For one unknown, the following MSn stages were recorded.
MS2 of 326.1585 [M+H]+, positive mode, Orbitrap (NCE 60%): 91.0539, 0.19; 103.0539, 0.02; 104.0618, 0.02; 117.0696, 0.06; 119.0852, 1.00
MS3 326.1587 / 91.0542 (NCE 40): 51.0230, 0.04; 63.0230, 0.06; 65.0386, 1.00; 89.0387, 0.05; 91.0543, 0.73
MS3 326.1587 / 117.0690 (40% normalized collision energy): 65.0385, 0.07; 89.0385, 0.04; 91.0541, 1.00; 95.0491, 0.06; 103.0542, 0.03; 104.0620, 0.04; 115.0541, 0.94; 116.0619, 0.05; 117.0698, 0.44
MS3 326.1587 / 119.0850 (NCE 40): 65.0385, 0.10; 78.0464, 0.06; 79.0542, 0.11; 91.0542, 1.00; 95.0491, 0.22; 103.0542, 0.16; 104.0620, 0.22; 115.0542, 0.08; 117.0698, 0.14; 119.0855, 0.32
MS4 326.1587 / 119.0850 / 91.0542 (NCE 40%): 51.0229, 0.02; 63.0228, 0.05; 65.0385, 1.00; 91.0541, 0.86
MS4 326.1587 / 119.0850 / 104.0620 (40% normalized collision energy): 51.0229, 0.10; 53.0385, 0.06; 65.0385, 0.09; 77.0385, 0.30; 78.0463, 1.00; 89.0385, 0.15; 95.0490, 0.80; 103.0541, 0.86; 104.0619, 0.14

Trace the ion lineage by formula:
C15H19F3N5+, minus C8H12F3N5 gives C7H7+
C15H19F3N5+, minus C6H10F3N5 gives C9H9+
C15H19F3N5+, minus C6H8F3N5 gives C9H11+, minus C2H4 gives C7H7+
C15H19F3N5+, minus C6H8F3N5 gives C9H11+, minus CH3 gives C8H8+
Formula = C15H18F3N5
Smiles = Cc1cccc(C)c1Cn1nnc(C2(C(F)(F)F)CCCN2)n1
